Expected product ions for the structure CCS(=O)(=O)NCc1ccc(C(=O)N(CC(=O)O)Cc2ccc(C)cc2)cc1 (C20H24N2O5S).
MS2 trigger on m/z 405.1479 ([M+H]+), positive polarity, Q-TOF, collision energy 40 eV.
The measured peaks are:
105.0702 1000
132.0451 151
226.0537 69
77.0388 46
79.0544 45
103.0548 37
405.1511 30
Collision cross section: 200.8
